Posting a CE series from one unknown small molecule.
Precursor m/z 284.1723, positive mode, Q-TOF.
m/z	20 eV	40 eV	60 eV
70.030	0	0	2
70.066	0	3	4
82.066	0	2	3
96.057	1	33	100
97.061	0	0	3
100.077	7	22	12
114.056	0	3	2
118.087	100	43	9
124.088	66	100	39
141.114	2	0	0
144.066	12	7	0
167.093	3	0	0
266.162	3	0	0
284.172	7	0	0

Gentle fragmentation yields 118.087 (C5H12NO2+) as the main ion, while stronger fragmentation makes 96.057 (C4H6N3+) the main ion.
Name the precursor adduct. [M+H]+. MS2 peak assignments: 144.066 C6H10NO3+; 124.088 C6H10N3+; 118.087 C5H12NO2+; 100.077 C5H10NO+; 96.057 C4H6N3+. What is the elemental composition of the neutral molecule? C12H21N5O3. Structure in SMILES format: CCn1nc(C)c(CNC(=O)N2CCOCC2CO)n1. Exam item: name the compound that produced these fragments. (3R)-N-[(2-ethyl-5-methyl-2H-1,2,3-triazol-4-yl)methyl]-3-(hydroxymethyl)morpholine-4-carboxamide.
